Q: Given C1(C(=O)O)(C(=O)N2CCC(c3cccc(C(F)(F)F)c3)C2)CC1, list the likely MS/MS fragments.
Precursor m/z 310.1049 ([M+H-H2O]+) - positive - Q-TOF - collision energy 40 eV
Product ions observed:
```text
142.1171:16,
140.1087:100 <C8H14NO+>,
126.0344:7,
86.0601:16 <C4H8NO+>
```
